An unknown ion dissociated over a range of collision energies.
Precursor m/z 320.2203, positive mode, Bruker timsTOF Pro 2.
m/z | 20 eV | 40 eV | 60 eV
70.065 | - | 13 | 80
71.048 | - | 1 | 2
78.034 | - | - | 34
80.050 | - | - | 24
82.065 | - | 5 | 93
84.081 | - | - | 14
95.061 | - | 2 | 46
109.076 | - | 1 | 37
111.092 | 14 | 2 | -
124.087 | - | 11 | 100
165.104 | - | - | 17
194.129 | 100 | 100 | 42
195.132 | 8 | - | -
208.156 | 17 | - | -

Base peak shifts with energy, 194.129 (C10H16N3O+) first, then 124.087 (C6H10N3+) at the top of the ramp.
What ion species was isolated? [M+H]+. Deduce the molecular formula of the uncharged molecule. C15H25N7O. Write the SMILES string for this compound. C1CCN(Cc2nnnn2CCCC)C1c1noc(C(C)C)n1.
